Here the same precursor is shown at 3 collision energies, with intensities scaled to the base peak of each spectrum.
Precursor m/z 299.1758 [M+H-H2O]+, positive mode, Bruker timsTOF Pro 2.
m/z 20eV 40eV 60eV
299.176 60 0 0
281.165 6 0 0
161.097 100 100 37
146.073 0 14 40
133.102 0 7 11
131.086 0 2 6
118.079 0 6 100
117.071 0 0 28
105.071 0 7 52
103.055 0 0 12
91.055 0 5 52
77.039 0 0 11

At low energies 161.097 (C11H13O+) dominates the spectrum; 118.079 (C9H10+) does so at high energies.
fragments: 161.097 C11H13O+, 146.073 C10H10O+, 133.102 C10H13+, 118.079 C9H10+, 117.071 C9H9+, 77.039 C6H5+
formula: C18H24N2O3
smiles: C#CCC(CO)NC(=O)CNC(=O)c1ccc(C(C)(C)C)cc1
name: 2-[(4-tert-butylphenyl)formamido]-N-(1-hydroxypent-4-yn-2-yl)acetamide
